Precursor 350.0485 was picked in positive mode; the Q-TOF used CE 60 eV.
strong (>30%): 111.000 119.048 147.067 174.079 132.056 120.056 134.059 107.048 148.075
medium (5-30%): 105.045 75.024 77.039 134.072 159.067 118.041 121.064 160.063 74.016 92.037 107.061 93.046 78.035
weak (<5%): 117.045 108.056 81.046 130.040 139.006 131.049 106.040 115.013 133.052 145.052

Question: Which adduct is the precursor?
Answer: [M+H]+
Question: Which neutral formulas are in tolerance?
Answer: C12H11N7O2S2 (-1.0 ppm), C12H8F5N5S (-2.4 ppm), C14H12ClN5O2S (+3.4 ppm), C14H9ClFN5O3 (+9.8 ppm); 114 CHNOPSFCl formulas within 10 ppm
Question: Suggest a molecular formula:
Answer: C14H12ClN5O2S
Question: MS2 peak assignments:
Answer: 160.063 C7H6N5+; 147.067 C7H7N4+; 130.040 C7H4N3+; 111.000 C6H4Cl+; 81.046 C4H5N2+; 77.039 C6H5+; 75.024 C6H3+; 74.016 C6H2+
Question: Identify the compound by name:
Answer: 4-chloro-N-[4-(1-methyl-1H-pyrazol-4-yl)pyrimidin-2-yl]benzene-1-sulfonamide
Question: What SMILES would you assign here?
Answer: Cn1cc(-c2ccnc(NS(=O)(=O)c3ccc(Cl)cc3)n2)cn1
